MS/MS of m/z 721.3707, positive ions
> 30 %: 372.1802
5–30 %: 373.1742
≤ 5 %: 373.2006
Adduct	[2M+Na]+
Neutral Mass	349.1903
Formula	C20H23N5O
Fragments	372.1802 C20H23N5NaO+
Instrument	Bruker timsTOF Pro 2
Collision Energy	60 eV
Ccs	276.8
